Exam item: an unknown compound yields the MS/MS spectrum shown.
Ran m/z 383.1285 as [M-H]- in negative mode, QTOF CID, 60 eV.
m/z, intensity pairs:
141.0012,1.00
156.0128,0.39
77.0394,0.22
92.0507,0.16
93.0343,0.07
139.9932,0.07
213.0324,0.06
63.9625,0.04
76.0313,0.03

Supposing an [M-H]- ion, M works out to 383.1285 + 1.0073 = 384.1358 Da.
Taking C17H24N2O6S from the 129 candidates at 10 ppm (+0.7 ppm error, RDBE 7).
Working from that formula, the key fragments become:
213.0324 C8H9N2O3S-, loss of C9H14O3
156.0128 C6H6NO2S-, loss of C11H17NO4
141.0012 C6H5O2S-, loss of C11H18N2O4
139.9932 C6H4O2S-, loss of C11H19N2O4
93.0343 C6H5O-, loss of C11H18N2O5S
92.0507 C6H6N-, loss of C11H17NO6S
77.0394 C6H5-, loss of C11H18N2O6S
63.9625 O2S-, loss of C17H23N2O4
Thus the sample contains 4-({2-oxo-2-[4-(propan-2-yloxy)piperidin-1-yl]ethyl}sulfamoyl)benzoic acid (C17H24N2O6S), drawn as N(CC(=O)N1CCC(OC(C)C)CC1)S(=O)(=O)c1ccc(C(=O)O)cc1.
